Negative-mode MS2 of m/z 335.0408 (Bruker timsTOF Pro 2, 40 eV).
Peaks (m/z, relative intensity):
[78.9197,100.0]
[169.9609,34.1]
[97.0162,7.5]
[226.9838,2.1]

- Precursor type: [M-H]-
- Dominant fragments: 169.9609 C6H5BrN-; 97.0162 C4H3NO2-; 78.9197 Br-
- What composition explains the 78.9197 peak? Br-
- What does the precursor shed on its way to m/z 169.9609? C9H11NO2
- Formula: C15H17BrN2O2
- Proposed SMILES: O=C(CC1C=CCC1)NCC(=O)Nc1ccccc1Br
